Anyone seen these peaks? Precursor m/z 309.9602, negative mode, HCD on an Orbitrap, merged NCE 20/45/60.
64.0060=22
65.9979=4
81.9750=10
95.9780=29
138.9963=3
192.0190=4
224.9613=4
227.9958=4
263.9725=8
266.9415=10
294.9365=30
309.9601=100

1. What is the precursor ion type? [M-H]-
2. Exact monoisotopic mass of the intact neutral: 310.9687
3. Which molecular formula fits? C12H7Cl2N3OS
4. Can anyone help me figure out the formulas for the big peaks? 294.9365 C11H3Cl2N3OS-; 266.9415 C10H3Cl2N3S-; 263.9725 C11H4Cl2N3O-
5. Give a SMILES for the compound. CSc1nc(-c2ccc(Cl)cc2Cl)[nH]c(=O)c1C#N
